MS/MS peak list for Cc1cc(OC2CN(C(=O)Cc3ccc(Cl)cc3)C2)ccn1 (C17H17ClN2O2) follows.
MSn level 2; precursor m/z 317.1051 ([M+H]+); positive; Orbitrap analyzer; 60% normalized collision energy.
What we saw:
56.049 629 C3H6N+
110.060 999 C6H8NO+
125.015 448 C7H6Cl+
